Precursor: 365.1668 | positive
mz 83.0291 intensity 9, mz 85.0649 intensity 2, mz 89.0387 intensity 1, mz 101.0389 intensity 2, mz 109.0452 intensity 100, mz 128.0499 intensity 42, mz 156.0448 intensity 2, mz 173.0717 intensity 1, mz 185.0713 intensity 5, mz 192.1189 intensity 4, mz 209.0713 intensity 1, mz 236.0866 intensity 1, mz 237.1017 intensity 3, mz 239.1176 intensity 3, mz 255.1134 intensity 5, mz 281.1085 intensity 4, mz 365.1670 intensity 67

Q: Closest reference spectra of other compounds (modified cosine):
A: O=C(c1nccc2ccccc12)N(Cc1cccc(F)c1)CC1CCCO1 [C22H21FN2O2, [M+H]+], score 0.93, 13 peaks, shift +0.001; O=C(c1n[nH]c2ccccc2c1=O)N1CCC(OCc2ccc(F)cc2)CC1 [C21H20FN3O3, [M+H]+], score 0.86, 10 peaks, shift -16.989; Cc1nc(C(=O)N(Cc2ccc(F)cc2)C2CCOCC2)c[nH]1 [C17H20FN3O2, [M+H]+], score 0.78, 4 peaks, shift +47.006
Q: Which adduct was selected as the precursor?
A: [M+H]+
Q: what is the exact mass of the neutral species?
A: 364.1587
Q: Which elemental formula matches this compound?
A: C22H21FN2O2
Q: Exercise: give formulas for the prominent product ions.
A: 185.0713 C11H9N2O+; 128.0499 C9H6N+; 109.0452 C7H6F+
Q: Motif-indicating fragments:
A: 109.0452 = fluorobenzyl
Q: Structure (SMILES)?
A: c1c(F)cccc1CN(CC1CCCO1)C(=O)c1ccc2ccccc2n1
Q: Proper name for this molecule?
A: N-[(3-fluorophenyl)methyl]-N-[(oxolan-2-yl)methyl]quinoline-2-carboxamide
Q: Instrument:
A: Bruker timsTOF Pro 2
Q: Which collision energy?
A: 20/40/60 eV combined
Q: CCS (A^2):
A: 185.6
